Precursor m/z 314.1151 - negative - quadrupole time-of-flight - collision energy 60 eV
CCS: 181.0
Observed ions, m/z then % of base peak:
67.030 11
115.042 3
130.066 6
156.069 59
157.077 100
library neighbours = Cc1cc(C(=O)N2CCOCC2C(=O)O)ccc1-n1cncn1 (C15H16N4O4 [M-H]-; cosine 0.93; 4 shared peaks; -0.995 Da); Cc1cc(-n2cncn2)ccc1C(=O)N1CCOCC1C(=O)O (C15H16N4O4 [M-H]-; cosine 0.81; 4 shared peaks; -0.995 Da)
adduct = [M-H]-
candidate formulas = C11H20F3N3O2S (-1.4 ppm), C16H17N3O4 (+1.5 ppm), C16H17F4NO (-7.1 ppm), C13H21N3O4S (-9.2 ppm); 42 CHNOPSFCl formulas within 10 ppm
formula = C16H17N3O4
smiles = c1(-n2cccn2)ccc(C(=O)N2CCOCC2C(=O)O)cc1C
